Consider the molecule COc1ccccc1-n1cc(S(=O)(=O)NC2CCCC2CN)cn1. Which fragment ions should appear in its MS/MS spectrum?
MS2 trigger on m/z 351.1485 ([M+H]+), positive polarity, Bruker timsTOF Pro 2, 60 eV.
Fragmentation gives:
tall [> 30 %]: [79.0554 [C6H7+], 81.0710 [C6H9+], 91.0554 [C7H7+], 115.0552, 120.0454, 134.0606, 145.0737, 160.0638 [C9H8N2O+]]
Collision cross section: 189.4
